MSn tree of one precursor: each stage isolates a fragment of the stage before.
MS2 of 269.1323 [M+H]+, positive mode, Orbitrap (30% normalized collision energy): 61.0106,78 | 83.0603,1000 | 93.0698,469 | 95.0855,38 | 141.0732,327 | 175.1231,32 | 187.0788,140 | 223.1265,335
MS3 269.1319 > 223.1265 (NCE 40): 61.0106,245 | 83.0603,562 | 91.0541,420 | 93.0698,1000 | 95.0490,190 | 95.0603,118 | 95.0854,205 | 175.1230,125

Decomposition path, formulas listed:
C13H21N2O2S+ -(CH2O2)-> C12H19N2S+
{"formula": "C13H20N2O2S", "smiles": "n1(C2(C(=O)O)CCC(CSC)CC2)cc(C)cn1"}
